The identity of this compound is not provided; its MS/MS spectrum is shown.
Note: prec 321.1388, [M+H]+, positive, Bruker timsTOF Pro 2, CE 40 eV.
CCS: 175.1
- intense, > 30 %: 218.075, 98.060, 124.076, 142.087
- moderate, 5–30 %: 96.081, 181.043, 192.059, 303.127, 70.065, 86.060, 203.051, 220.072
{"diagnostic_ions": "70.065 = pyrrolinium (proline/pyrrolidine immonium)", "formula": "C15H20N4O2S", "smiles": "CCc1cc2c(NCC(O)CN3CCCC3=O)ncnc2s1"}
